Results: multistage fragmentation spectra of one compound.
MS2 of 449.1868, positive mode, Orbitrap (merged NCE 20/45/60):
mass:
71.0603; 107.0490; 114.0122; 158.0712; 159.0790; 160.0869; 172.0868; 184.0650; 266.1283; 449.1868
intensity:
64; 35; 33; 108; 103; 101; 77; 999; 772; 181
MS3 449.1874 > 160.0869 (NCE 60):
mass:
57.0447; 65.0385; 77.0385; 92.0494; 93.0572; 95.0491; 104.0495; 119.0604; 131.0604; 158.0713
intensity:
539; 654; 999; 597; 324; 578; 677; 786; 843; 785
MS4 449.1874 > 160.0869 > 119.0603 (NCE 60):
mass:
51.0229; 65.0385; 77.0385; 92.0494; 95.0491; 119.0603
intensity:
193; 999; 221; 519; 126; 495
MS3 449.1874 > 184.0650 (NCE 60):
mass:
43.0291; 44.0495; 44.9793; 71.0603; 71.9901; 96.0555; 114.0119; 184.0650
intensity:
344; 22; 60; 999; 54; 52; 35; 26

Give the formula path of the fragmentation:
C22H25N8OS+ -(C13H15N5OS)-> C9H10N3+ -(C2H3N)-> C7H7N2+
C22H25N8OS+ -(C16H15N3O)-> C6H10N5S+
How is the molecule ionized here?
[M+H]+
Elemental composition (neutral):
C22H24N8OS
Structure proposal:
CN(C)c1nc(N)nc(CSc2nnc(CCc3ccccc3O)n2-c2ccccc2)n1
